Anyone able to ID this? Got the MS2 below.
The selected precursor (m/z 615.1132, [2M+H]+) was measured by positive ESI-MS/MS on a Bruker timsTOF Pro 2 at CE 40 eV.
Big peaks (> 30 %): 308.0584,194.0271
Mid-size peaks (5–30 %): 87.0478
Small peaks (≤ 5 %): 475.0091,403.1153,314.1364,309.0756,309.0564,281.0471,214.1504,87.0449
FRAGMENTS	308.0584 C14H14NO5S+, 194.0271 C9H8NO2S+, 87.0449 C4H7O2+
FORMULA	C14H13NO5S
RDBE	9
SMILES	C1COC(C(=O)Nc2ccc3sc(C(=O)O)cc3c2)CO1
